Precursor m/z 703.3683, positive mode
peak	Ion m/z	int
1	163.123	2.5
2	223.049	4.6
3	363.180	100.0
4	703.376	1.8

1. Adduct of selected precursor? [2M+Na]+
2. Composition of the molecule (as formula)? C19H24N4O2
3. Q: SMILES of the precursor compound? O=C(NCc1coc(-c2ccccc2)n1)N1CCN(CC2CC2)CC1
4. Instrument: Bruker timsTOF Pro 2
5. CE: stepped 20/40/60 eV
6. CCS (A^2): 269.2
